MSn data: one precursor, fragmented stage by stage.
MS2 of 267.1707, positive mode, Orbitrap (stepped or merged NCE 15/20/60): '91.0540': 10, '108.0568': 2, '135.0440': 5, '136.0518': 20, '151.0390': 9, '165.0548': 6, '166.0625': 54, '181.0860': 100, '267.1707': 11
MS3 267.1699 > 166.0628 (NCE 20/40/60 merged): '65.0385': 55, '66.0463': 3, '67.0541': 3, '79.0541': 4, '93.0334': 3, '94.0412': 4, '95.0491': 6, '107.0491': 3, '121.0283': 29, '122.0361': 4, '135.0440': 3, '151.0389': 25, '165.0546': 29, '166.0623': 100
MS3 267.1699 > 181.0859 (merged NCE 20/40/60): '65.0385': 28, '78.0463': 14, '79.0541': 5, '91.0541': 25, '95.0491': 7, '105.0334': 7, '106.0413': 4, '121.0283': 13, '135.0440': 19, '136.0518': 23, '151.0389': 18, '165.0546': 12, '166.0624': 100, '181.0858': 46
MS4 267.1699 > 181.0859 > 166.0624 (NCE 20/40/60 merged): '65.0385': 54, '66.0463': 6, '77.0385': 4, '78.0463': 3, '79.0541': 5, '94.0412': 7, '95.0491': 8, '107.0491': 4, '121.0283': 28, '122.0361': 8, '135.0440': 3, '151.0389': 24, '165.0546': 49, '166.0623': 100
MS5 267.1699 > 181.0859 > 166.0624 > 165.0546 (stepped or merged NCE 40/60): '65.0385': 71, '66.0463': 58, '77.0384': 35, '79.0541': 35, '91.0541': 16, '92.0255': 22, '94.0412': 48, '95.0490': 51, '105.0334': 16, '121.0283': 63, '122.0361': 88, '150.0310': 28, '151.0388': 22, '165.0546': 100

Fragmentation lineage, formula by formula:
C14H23N2O3+ -(C5H13N2)-> C9H10O3+
C14H23N2O3+ -(C4H10N2)-> C10H13O3+ -(CH3)-> C9H10O3+ -(H)-> C9H9O3+
ADDUCT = [M+H]+
FORMULA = C14H22N2O3
SMILES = COc1ccc(CN2CCNCC2)c(OC)c1OC
NAME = Trimetazidine
